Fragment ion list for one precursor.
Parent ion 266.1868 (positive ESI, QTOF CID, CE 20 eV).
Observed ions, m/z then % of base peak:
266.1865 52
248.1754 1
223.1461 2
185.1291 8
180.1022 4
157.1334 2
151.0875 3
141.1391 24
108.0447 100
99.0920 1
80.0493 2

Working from [M+H]+: M = 266.1868 - 1.0073 = 265.1795 Da.
Mass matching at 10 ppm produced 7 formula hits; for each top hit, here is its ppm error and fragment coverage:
C7H23N9S -0.7 ppm, 14%
C14H23N3O2 +1.9 ppm, 100%
C11H24FN3O3 -2.4 ppm, 21%
C9H24ClN7 +5.1 ppm, 93%
C7H20FN9O +7.7 ppm, 14%
Flag: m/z 185.1291 has no C9H24ClN7-derived formula; C14H23N3O2 gives C9H17N2O2+.
Going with C14H23N3O2 here - most fragments fit it, +1.9 ppm off, RDBE 5.
What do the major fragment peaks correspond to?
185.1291 C9H17N2O2+, loss of C5H7N
151.0875 C8H11N2O+, loss of C6H13NO
141.1391 C8H17N2+, loss of C6H7NO2
108.0447 C6H6NO+, loss of C8H18N2O
Explained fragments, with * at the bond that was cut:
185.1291 *C(=O)N1CCN(CC(O)CC)CC1
141.1391 *C(CC)CN1CCN(*)CC1
108.0447 *C(=O)c1cccn1C
Output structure C(O)(CC)CN1CCN(C(=O)c2cccn2C)CC1, formula C14H23N3O2.
